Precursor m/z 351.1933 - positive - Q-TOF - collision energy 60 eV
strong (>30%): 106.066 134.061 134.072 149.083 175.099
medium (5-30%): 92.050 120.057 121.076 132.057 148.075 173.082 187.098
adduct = [M+H]+
formula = C19H22N6O
groups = amide, aniline nitrogen, pyridine, pyrrolidine, imidazole
smiles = C1CN(C(=O)CCc2cccnc2)CC1Nc1ccc2nc(C)cn2n1
name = 1-[3-({2-methylimidazo[1,2-b]pyridazin-6-yl}amino)pyrrolidin-1-yl]-3-(pyridin-3-yl)propan-1-one
